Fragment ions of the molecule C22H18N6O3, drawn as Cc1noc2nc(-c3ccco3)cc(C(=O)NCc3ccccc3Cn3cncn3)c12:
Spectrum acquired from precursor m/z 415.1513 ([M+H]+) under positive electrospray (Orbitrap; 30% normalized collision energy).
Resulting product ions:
+++ (> 30 %): 227.0450. ++ (5–30 %): 118.0650, 172.0868, 199.0501, 346.1180. + (≤ 5 %): 229.0607.
